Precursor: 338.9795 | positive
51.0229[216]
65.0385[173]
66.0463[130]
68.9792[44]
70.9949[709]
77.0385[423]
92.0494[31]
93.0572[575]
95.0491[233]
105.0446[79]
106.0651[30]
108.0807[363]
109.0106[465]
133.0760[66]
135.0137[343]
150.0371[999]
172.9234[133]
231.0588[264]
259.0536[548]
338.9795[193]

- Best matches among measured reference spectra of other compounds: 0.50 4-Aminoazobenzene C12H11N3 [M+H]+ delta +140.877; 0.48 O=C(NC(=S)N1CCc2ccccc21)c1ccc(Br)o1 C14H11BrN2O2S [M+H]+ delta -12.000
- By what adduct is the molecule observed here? [M+H]+
- Best-fit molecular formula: C13H11BrN2O2S
- What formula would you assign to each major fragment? 259.0536 C13H11N2O2S+; 150.0371 C8H8NS+; 93.0572 C6H7N+
- Which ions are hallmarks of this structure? 77.0385 = phenyl
- Functional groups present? amide, aniline nitrogen, benzene ring, furan, aryl bromide
- 2D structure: CN(C(=S)NC(=O)c1ccc(Br)o1)c1ccccc1
- MS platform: Orbitrap ID-X, MSn scans merged into one pseudo-MS2
- Which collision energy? merged NCE 15/20/40/60
